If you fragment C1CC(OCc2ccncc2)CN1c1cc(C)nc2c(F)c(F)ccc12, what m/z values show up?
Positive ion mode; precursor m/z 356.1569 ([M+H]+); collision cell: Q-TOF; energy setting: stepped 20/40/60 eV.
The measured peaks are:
108.0451=5 "C6H6NO+";
179.0543=5 "C10H7F2N+";
187.0672=5;
207.0733=42 "C11H9F2N2+";
221.0894=4 "C12H11F2N2+";
247.1047=12 "C14H13F2N2+";
263.0998=5 "C14H13F2N2O+";
356.1579=100 "C20H20F2N3O+"
